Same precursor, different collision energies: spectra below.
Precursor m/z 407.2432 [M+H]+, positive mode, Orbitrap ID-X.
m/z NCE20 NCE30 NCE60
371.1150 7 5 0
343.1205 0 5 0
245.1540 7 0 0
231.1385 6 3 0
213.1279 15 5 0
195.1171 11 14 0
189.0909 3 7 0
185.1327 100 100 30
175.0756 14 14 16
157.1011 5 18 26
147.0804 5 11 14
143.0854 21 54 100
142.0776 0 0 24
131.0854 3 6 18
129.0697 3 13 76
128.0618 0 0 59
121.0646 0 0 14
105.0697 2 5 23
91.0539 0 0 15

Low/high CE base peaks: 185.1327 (C14H17+) / 143.0854 (C11H11+).
Annotated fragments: 213.1279 C15H17O+; 185.1327 C14H17+; 175.0756 C11H11O2+; 157.1011 C12H13+; 147.0804 C10H11O+; 143.0854 C11H11+; 142.0776 C11H10+; 131.0854 C10H11+
What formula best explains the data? C23H34O6
Proposed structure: C=C1C(=O)OC2CC(C)=C(C(C)CCCOC(C)=O)C(OC(=O)CC(C)CC)C12
